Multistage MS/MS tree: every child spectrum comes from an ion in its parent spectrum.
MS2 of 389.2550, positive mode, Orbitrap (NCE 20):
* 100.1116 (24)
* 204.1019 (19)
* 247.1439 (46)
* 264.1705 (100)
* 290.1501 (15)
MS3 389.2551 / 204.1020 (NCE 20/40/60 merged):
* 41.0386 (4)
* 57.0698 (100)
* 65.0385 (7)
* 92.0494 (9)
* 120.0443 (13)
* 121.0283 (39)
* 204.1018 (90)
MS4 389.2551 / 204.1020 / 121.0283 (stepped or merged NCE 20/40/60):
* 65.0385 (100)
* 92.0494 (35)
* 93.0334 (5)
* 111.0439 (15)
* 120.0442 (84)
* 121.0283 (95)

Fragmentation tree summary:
C21H33N4O3+, minus C9H19N3O gives C12H14NO2+
{"adduct": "[M+H]+", "formula": "C21H32N4O3", "smiles": "CC(C)(C)C(=O)Nc1ccc(C(=O)NCCNC(=O)NC2CCCCC2)cc1"}
